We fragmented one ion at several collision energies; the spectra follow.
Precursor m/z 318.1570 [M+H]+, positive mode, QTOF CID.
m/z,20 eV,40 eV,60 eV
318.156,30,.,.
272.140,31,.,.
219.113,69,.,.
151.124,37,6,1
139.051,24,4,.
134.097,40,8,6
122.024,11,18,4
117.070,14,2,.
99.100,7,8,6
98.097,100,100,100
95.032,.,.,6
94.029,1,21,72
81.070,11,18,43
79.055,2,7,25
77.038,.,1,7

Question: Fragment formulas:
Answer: 219.113 C12H15N2O2+, 151.124 C9H15N2+, 139.051 C6H7N2O2+, 122.024 C6H4NO2+, 98.097 C6H12N+, 94.029 C5H4NO+, 81.070 C6H9+, 79.055 C6H7+
Question: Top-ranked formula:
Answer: C15H19N5O3
Question: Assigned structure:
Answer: O=C(NC1CCCCC1n1cc(CO)nn1)c1ncccc1O
